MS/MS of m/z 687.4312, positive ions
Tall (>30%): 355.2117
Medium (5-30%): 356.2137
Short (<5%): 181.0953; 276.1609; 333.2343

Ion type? [2M+Na]+
Formula: C18H28N4O2
Identify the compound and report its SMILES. Cn1ccnc1C1C(NC2COC(C)(C)C2)CCC(=O)N1C1CC1
Instrument: Bruker timsTOF Pro 2
Collision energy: 20/40/60 eV combined
Collision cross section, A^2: 270.9
